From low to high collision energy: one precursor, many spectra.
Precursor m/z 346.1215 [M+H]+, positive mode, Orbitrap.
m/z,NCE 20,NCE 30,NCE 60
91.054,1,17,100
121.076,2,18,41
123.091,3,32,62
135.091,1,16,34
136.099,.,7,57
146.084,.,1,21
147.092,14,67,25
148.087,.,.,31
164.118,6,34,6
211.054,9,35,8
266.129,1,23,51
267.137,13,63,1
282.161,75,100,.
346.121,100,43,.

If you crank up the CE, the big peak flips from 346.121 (C17H20N3O3S+) to 91.054 (C7H7+).
Q: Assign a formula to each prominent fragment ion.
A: 282.161 C17H20N3O+; 267.137 C16H17N3O+; 266.129 C16H16N3O+; 211.054 C9H11N2O2S+; 164.118 C9H14N3+; 147.092 C9H11N2+; 146.084 C9H10N2+; 136.099 C8H12N2+
Q: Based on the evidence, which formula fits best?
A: C17H19N3O3S
Q: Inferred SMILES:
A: c1ccccc1CC(=O)Nc1cc2c(cc1C)N(C)S(=O)(=O)N2C
